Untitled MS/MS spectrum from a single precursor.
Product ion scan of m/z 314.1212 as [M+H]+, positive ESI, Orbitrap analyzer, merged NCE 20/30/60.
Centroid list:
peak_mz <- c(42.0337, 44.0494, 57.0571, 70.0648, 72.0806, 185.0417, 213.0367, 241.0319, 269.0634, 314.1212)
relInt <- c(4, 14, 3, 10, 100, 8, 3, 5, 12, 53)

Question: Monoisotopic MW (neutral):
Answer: 313.1136
Question: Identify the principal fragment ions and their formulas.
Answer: 269.0634 C16H13O2S+, 72.0806 C4H10N+, 44.0494 C2H6N+
Question: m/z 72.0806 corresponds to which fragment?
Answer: C4H10N+
Question: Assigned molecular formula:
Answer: C18H19NO2S
Question: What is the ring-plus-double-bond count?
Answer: 10
Question: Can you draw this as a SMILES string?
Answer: CN(C)CCOc1ccc2c(c1)Sc1ccccc1CC2=O
Question: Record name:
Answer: 7-[2-(dimethylamino)ethoxy]dibenzo[b,f]thiepin-10(11H)-one
